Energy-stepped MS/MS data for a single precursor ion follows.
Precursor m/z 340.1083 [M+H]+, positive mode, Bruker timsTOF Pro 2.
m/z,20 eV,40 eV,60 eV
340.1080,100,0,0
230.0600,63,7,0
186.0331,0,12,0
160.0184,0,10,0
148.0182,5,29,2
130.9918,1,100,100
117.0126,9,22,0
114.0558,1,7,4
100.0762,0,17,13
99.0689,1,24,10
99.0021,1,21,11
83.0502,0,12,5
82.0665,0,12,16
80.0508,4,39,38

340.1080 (C13H18N5O4S+) is most intense at low collision energy but is overtaken by 130.9918 (C3H3N2O2S+) at high collision energy.
Which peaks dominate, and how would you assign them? 230.0600 C8H12N3O3S+, 186.0331 C6H8N3O2S+, 130.9918 C3H3N2O2S+, 100.0762 C5H10NO+, 83.0502 C5H7O+, 82.0665 C5H8N+, 80.0508 C5H6N+
Anyone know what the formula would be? C13H17N5O4S
SMILES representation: O=S(=O)(NCC1CCC(c2nc(C3CC3)no2)O1)c1c[nH]cn1
